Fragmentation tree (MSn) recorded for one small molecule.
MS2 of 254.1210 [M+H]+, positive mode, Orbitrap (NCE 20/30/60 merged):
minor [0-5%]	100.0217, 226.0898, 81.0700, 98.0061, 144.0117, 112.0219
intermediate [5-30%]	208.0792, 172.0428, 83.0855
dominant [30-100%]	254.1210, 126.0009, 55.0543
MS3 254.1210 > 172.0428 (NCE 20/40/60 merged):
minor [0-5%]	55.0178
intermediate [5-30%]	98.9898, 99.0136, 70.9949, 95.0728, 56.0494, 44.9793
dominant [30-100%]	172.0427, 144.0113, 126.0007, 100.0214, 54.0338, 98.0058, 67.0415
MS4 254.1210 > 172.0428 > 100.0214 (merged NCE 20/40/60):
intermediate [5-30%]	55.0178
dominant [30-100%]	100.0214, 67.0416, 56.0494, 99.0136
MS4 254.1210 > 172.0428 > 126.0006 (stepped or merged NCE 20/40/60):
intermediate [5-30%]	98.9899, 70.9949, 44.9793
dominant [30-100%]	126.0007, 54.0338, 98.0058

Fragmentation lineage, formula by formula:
C13H20NO2S+ -(C6H10)-> C7H10NO2S+ -(C3H4O2)-> C4H6NS+
C13H20NO2S+ -(C6H10)-> C7H10NO2S+ -(C2H6O)-> C5H4NOS+
1. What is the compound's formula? C13H19NO2S
2. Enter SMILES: CCOC(=O)c1c(C2CCCCC2)csc1N
